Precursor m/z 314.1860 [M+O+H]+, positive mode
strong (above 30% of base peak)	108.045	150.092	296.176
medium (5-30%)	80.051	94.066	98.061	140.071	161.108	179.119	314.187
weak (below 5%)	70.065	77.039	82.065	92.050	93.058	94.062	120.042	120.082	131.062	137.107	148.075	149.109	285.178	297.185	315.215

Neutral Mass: 297.1841
Formula: C18H23N3O
Diagnostic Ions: 70.065 = pyrrolinium (proline/pyrrolidine immonium)
Smiles: Cn1cccc1C1CCCN1CCC(=O)Nc1ccccc1
Instrument: Bruker timsTOF Pro 2
Collision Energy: 20/40/60 eV combined
Ccs: 183.8
